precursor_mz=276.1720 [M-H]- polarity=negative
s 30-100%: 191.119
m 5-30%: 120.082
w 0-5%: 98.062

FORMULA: C15H23N3O2
FRAGMENTS: 191.119 C11H15N2O-; 120.082 C8H10N-
SMILES: CCc1cccc(NC(=O)CN(C)CCC(=O)NC)c1
NAME: 3-({[(3-ethylphenyl)carbamoyl]methyl}(methyl)amino)-N-methylpropanamide
INSTRUMENT: Bruker timsTOF Pro 2
COLLISION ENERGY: 20 eV
CCS: 172.8
